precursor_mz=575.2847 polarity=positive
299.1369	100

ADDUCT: [2M+Na]+
FORMULA: C15H20N2O3
FRAGMENTS: 299.1369 C15H20N2NaO3+
INSTRUMENT: Bruker timsTOF Pro 2
COLLISION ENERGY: 20/40/60 eV combined
CCS: 239.0
